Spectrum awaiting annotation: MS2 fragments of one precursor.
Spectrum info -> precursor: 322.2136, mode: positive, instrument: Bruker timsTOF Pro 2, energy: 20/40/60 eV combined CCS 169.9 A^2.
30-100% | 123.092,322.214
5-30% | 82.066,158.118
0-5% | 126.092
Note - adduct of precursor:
[M+H]+
Which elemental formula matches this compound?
C17H27N3O3
Proposed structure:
COC(=O)CC1CCN(C(=O)CC(C)c2c(C)n[nH]c2C)CC1
